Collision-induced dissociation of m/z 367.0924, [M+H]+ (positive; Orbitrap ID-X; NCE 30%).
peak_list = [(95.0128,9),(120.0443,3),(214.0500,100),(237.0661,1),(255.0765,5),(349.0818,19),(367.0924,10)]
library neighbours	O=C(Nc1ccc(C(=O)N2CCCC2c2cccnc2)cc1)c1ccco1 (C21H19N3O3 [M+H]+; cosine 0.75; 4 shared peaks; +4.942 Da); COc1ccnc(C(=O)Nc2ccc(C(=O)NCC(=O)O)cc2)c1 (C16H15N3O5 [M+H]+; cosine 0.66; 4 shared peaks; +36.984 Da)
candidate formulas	C19H14N2O6 (-0.2 ppm), C10H24FN2O5PS2 (+0.8 ppm), C18H20FO3PS (-1.0 ppm), C20H12F6 (+2.2 ppm); 73 CHNOPSFCl formulas within 5 ppm
formula	C19H14N2O6
class	Benzenoids > Benzene and substituted derivatives > Anilides
groups	carboxylic acid, amide, phenol, benzene ring, furan
smiles	O=C(Nc1ccc(O)c(C(=O)O)c1)c1cccc(NC(=O)c2ccco2)c1
